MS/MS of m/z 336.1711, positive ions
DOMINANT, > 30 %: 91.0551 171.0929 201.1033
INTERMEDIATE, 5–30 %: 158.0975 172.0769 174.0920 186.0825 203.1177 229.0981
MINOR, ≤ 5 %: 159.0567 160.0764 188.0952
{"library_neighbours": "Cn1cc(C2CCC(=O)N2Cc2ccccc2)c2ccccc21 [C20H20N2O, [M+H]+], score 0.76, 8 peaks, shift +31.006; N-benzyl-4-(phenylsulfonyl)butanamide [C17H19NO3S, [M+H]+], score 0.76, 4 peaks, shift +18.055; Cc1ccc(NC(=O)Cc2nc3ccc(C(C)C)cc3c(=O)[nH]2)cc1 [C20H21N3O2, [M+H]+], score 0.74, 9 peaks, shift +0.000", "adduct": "[M+H]+", "formula": "C20H21N3O2", "precursor_ion": "C20H22N3O2+", "fragments": "201.1033 C12H13N2O+, 171.0929 C11H11N2+, 91.0551 C7H7+", "diagnostic_ions": "91.0551 = benzyl/tropylium", "smiles": "CC(C)c1ccc2nc(CC(=O)NCc3ccccc3)[nH]c(=O)c2c1", "name": "N-benzyl-2-[4-oxo-6-(propan-2-yl)-3,4-dihydroquinazolin-2-yl]acetamide", "instrument": "Bruker timsTOF Pro 2", "collision_energy": "40 eV", "ccs": "190.8"}
